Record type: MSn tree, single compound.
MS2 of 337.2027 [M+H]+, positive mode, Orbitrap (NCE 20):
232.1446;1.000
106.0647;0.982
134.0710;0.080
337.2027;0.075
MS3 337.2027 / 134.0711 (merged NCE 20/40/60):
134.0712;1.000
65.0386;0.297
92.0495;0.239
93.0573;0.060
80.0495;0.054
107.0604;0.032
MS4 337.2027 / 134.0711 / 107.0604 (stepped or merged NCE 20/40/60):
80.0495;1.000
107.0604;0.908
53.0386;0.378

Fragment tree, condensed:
C20H25N4O+, minus C13H17NO gives C7H8N3+, minus CHN gives C6H7N2+
Q: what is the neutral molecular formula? C20H24N4O
Title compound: 2-ethyl-N-{1-[2-(pyridin-2-yl)ethyl]-1H-1,3-benzodiazol-2-yl}butanamide
Give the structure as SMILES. CCC(CC)C(=O)Nc1nc2ccccc2n1CCc1ccccn1
